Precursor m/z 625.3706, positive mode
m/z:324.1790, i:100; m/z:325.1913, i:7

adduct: [2M+Na]+
formula: C16H23N5O
instrument: Bruker timsTOF Pro 2
collision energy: 60 eV
ccs: 257.2
